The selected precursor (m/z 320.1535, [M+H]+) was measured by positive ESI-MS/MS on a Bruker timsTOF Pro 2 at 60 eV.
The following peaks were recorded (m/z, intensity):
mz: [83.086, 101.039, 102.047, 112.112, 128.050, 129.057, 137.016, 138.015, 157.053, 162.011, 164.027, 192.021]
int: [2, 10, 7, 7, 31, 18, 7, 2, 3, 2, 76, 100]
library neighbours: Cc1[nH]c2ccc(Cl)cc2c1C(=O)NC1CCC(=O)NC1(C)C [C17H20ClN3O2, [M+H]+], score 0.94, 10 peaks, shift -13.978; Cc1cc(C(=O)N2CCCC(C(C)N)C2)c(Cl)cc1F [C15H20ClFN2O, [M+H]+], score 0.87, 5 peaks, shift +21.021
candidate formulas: C9H24Cl2FN7 (+2.5 ppm), C10H24F2N3O4P (-3.2 ppm), C17H22ClN3O (+3.4 ppm), C12H22FN5O2S (-5.0 ppm), C11H21N5O6 (-9.3 ppm); 33 CHNOPSFCl formulas within 10 ppm
formula: C17H22ClN3O
fragments: 192.021 C10H7ClNO+; 164.027 C9H7ClN+; 128.050 C9H6N+
smiles: C(=O)(NCC1(C)CCCNC1)c1c(C)[nH]c2ccc(Cl)cc12
